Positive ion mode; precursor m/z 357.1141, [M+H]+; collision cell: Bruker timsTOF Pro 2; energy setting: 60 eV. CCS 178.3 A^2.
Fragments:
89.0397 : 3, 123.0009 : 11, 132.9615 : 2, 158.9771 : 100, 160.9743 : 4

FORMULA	C17H22Cl2N2O2
SMILES	NC(=O)C1CCOC1C1CCN(Cc2c(Cl)cccc2Cl)CC1
